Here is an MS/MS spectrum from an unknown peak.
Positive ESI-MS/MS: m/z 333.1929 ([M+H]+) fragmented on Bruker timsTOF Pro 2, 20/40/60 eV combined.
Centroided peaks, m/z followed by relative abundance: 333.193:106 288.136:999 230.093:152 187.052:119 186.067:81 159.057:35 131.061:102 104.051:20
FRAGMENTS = 288.136 C15H18N3O3+; 230.093 C12H12N3O2+; 186.067 C10H8N3O+; 159.057 C9H7N2O+; 131.061 C8H7N2+
FORMULA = C17H24N4O3
RDBE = 8
SMILES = C(=O)(c1coc(-c2ccnc(C)c2)n1)N(CCOC)CCN(C)C
